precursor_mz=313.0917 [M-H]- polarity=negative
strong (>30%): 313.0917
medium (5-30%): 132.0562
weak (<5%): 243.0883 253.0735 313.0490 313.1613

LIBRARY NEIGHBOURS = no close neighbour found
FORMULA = C13H13F3N4O2
PRECURSOR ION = C13H12F3N4O2-
GROUPS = amide; pyridine; morpholine; pyrazole; trifluoromethyl
SMILES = Nc1ccn2ncc(C(=O)N3CCOC(C(F)(F)F)C3)c2c1
INSTRUMENT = Orbitrap ID-X
COLLISION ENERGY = NCE 20%
